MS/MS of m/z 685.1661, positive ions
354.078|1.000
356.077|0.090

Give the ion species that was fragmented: [2M+Na]+
Elemental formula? C17H17NO4S
Instrument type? Bruker timsTOF Pro 2
Collision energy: 20 eV
CCS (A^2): 236.7
